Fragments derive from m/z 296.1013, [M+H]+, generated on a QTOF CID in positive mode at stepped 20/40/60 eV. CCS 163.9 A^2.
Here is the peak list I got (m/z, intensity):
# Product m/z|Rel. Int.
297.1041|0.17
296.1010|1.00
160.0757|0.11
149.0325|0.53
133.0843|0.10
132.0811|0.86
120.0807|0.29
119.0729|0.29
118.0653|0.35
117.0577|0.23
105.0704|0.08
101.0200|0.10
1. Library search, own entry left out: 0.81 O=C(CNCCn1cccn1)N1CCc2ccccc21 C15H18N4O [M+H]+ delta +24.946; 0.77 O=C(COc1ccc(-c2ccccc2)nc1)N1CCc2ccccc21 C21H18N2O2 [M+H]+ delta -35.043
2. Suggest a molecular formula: C14H12F3N3O
3. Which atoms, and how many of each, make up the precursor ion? C14H13F3N3O+
4. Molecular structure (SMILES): n1(CC(=O)N2CCc3ccccc32)ccc(C(F)(F)F)n1
